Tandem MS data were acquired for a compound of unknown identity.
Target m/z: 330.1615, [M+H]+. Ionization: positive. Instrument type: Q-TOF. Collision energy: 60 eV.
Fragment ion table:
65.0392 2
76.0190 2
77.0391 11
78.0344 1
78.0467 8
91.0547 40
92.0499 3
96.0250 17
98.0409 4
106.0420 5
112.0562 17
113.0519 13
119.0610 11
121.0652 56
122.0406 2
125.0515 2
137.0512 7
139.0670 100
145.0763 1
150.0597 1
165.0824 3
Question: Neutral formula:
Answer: C18H20FN3O2
Question: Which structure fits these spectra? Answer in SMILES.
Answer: c1cc(CC(=O)N2CCN(c3ncccc3F)CC2)cc(OC)c1
Question: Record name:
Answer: 1-[4-(3-fluoropyridin-2-yl)piperazin-1-yl]-2-(3-methoxyphenyl)ethan-1-one
